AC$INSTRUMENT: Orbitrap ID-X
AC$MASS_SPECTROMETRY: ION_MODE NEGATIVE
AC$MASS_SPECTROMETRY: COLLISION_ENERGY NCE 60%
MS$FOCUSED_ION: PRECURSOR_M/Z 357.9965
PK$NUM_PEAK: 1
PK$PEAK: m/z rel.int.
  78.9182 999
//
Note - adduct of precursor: [M+Cl]-. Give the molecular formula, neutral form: C13H14BrN3O2. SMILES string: c1(NCCCn2ccnc2)cc(Br)cc(C(=O)O)c1.
